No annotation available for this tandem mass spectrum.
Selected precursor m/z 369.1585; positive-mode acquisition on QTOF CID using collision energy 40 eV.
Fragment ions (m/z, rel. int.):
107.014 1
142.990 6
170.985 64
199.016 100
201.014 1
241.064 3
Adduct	[M+H]+
Formula	C18H25ClN2O4
Groups	amide, benzene ring, pyrrolidine, aryl chloride
Smiles	CCCOc1c(Cl)cc(C(=O)N2CCC(C)(C(N)=O)C2)cc1OCC
